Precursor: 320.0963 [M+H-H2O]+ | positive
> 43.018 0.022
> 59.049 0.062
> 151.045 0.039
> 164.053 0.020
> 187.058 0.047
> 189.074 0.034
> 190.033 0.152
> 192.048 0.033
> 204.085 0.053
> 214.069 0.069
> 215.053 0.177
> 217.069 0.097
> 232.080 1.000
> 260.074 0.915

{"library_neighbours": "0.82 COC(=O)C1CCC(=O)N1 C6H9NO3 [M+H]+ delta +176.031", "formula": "C16H19NO5S", "name": "1-((2-(furan-2-yl)-2-hydroxy-2-(thiophen-2-yl)ethyl)amino)-2-methyl-1-oxopropan-2-yl acetate", "smiles": "C(NC(=O)C(C)(C)OC(C)=O)C(O)(c1ccco1)c1cccs1", "instrument": "Orbitrap ID-X", "collision_energy": "20% (normalized)"}
